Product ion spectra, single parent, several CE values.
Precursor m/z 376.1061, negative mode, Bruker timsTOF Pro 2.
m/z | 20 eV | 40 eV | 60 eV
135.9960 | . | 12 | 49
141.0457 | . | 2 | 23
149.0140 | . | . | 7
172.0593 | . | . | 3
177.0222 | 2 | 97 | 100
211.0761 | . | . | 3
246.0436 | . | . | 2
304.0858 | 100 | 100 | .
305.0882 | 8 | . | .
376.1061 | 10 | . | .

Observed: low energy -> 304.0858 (C15H15ClN3O2-) base peak; high energy -> 177.0222 (C9H6ClN2-) base peak.
What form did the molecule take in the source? [M-H]-. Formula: C18H20ClN3O4. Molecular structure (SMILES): Clc1ccc(-c2cc(C(=O)N(CCC(=O)O)C3CCOCC3)[nH]n2)cc1.
